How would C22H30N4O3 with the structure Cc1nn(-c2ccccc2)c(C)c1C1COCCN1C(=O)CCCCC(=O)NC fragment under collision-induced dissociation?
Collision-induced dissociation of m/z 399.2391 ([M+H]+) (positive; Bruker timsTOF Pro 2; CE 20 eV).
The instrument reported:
114.0920 4% [C6H12NO+]
142.0870 70% [C7H12NO2+]
154.0869 6% [C8H12NO2+]
167.1192 2% [C9H15N2O+]
173.1083 12% [C11H13N2+]
185.1293 26% [C9H17N2O2+]
196.0981 5% [C10H14NO3+]
215.1191 5% [C13H15N2O+]
227.1396 26% [C11H19N2O3+]
258.1607 8% [C15H20N3O+]
368.1974 3% [C21H26N3O3+]
399.2397 100% [C22H31N4O3+]
Ion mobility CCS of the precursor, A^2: 188.9
